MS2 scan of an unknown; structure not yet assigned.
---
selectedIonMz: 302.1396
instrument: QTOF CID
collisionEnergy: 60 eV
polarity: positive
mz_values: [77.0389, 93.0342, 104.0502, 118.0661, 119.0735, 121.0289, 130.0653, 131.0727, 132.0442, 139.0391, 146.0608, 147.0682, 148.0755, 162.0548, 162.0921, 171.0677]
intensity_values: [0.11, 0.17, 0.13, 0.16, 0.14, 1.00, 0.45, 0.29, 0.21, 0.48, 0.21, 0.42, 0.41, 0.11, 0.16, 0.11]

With [M+H]+ as the ion type, we get M = 302.1396 - 1.0073 = 301.1323.
With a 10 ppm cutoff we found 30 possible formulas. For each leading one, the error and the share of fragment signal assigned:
C10H19N7O2S +0.8 ppm, 98%
C17H19NO4 +3.0 ppm, 100%
C11H20N5O3P +6.5 ppm, 98%
C10H16FN7O3 +8.2 ppm, 98%
The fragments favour C17H19NO4 (+3.0 ppm; RDBE 9).
My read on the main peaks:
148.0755 C9H10NO+, loss of C8H10O3
147.0682 C9H9NO+, loss of C8H11O3
139.0391 C7H7O3+, loss of C10H13NO
130.0653 C9H8N+, loss of C8H12O4
121.0289 C7H5O2+, loss of C10H15NO2
Putative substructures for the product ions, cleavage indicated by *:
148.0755 *Oc1ccc2c(c1)CCCN2*
147.0682 *Oc1ccc2c(c1)CCCN2*
139.0391 *C(=O)c1cc(CO)c(C)o1
130.0653 *c1ccc2c(c1)CCCN2*
Our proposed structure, COc1ccc2c(c1)CCCN2C(=O)c1cc(CO)c(C)o1, matches the formula C17H19NO4.
